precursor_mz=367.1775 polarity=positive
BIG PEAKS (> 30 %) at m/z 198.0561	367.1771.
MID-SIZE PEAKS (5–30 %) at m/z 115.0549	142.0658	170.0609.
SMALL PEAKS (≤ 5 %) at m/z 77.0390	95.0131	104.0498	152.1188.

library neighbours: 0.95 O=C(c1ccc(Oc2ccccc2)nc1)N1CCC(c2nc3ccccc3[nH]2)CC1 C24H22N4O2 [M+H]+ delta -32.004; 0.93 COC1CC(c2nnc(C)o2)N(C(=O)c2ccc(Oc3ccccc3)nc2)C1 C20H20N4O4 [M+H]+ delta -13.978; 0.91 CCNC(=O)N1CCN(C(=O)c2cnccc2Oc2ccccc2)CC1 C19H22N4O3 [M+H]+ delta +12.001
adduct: [M+H]+
neutral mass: 366.1692
candidate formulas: C13H22N10OS (+0.9 ppm), C20H22N4O3 (+2.8 ppm), C17H26N4O3S (-6.4 ppm), C14H27ClN4O5 (+8.8 ppm); 61 CHNOPSFCl formulas within 10 ppm
formula: C20H22N4O3
diagnostic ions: 77.0390 = phenyl
smiles: O=C(c1ccc(Oc2ccccc2)nc1)N1CCC(N2CCNC2=O)CC1
instrument: Bruker timsTOF Pro 2
collision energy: 20/40/60 eV combined
ccs: 192.1
